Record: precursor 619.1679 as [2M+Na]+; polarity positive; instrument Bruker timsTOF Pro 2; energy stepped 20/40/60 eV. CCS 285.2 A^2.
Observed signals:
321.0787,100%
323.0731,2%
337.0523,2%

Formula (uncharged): C15H14N4OS. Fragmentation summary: 321.0787 C15H14N4NaOS+.
